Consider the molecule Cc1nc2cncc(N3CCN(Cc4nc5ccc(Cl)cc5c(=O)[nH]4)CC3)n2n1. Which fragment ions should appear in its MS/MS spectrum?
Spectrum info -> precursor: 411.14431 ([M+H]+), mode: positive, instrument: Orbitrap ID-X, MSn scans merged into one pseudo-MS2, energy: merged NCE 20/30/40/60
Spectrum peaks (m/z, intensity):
42.03387 (7, C2H4N+), 56.04950 (9, C3H6N+), 70.06512 (11, C4H8N+), 82.06512 (7, C5H8N+), 97.07605 (5, C5H9N2+), 107.06037 (3), 108.05561 (3), 121.07606 (3), 123.06653 (17), 135.06657 (6, C6H7N4+), 135.07917 (3), 148.08692 (5), 176.09320 (9, C8H10N5+), 202.10893 (6, C10H12N5+), 231.13548 (100, C11H15N6+), 411.14460 (14, C19H20ClN8O+)
